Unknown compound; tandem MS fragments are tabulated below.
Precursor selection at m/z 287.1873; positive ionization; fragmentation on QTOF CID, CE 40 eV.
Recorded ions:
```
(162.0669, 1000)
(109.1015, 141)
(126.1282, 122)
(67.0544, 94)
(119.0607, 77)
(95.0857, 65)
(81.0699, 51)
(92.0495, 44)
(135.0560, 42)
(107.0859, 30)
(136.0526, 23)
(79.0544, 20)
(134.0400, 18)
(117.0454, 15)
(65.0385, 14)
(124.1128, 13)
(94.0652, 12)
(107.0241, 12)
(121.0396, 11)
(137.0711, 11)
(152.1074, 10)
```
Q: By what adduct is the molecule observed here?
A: [M+H]+
Q: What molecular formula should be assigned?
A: C16H22N4O
Q: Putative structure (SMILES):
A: O=C(Nc1ccc(C2CC2)nn1)N1CC2(CCCCC2)C1
